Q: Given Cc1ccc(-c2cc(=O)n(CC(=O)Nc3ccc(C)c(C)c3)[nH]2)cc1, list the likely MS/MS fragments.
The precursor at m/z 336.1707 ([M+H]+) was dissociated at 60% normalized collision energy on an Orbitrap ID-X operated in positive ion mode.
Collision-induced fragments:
[71.0238]=76
[117.0698]=371
[118.0650]=290
[119.0490]=77
[132.0807]=85
[143.0490]=296
[145.0759]=162
[158.0600]=69
[159.0677]=76
[159.0915]=407
[160.0756]=328
[187.0865]=999
